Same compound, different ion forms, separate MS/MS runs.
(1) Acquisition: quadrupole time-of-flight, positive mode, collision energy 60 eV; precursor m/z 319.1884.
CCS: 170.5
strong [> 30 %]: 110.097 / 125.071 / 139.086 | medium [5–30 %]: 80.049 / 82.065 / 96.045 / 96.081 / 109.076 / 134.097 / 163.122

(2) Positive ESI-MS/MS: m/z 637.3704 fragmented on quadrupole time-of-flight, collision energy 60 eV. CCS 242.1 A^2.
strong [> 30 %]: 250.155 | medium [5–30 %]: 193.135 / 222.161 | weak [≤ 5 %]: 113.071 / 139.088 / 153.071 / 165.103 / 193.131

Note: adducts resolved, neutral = 318.1811 from 319.1884 as [M+H]+, 318.1816 from 637.3704 as [2M+H]+.
Formula	C15H22N6O2
Fragments	from the [M+H]+ precursor, 125.071 C6H9N2O+; 110.097 C7H12N+; 96.081 C6H10N+; 82.065 C5H8N+; 80.049 C5H6N+
Smiles	Cn1c(CN2CCCCC2Cn2cncn2)cc(=O)n(C)c1=O
